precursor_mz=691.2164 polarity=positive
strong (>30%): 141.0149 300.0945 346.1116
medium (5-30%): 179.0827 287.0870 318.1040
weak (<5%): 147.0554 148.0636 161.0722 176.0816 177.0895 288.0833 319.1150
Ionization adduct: [2M+H]+. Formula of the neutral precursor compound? C16H13F2N5O2. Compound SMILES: COc1ccc(NC(=O)c2ccc(F)cc2F)cc1-n1nnnc1C. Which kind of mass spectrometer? Bruker timsTOF Pro 2. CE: 20/40/60 eV combined. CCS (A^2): 265.0.
